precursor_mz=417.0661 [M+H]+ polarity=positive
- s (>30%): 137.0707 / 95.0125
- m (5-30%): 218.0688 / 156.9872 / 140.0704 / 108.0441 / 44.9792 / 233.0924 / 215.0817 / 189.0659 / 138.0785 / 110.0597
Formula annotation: C20H17ClN2O4S. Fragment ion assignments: 218.0688 C11H10N2O3+, 137.0707 C7H9N2O+, 95.0125 C5H3O2+. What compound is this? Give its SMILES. O=C(Nc1ccc(OC)c(NC(=O)CSc2ccc(Cl)cc2)c1)c1ccco1. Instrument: Orbitrap ID-X. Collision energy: NCE 60.
